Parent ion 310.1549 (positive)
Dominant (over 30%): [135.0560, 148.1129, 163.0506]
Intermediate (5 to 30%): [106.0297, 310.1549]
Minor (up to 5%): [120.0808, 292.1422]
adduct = [M+H-H2O]+
formula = C18H21N3O3
groups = amide, benzene ring, pyrimidine
smiles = Cc1ccccc1CN(C)C(=O)Cn1cnc2c(c1=O)COCC2
instrument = Bruker timsTOF Pro 2
collision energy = 20 eV
ccs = 186.6
